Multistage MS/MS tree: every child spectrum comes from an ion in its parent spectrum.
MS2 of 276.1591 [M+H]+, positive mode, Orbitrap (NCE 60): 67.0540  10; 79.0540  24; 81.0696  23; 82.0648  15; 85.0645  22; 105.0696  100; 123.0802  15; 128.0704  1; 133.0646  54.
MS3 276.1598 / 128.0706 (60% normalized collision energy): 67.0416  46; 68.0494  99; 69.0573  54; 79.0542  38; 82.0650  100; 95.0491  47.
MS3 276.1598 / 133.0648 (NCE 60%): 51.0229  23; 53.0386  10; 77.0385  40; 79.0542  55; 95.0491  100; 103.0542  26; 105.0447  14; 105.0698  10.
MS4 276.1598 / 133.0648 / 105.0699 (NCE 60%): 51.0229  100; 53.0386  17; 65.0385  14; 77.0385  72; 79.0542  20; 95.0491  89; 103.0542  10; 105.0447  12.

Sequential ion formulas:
C16H22NO3+, minus C10H12O gives C6H10NO2+
C16H22NO3+, minus C7H13NO2 gives C9H9O+, minus CO gives C8H9+
Formula	C16H21NO3
Smiles	Cc1cccc(C(=O)N2CCC(CC(=O)O)CC2)c1C
